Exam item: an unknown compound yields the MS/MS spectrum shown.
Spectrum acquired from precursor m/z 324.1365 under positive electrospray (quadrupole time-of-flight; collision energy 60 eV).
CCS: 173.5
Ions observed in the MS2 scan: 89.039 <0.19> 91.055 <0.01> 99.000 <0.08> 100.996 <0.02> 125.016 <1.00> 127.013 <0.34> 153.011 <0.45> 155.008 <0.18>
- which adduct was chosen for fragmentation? [M+H]+
- Class-specific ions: 125.016 = chlorobenzyl
- Candidate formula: C17H22ClNO3
- Structural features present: amide, alcohol, benzene ring, pyrrolidine, aryl chloride
- Putative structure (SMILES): C1CCN(C(=O)c2ccc(Cl)cc2C)C1C1COCCC1O
- Assigned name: 3-[1-(4-chloro-2-methylbenzoyl)pyrrolidin-2-yl]oxan-4-ol
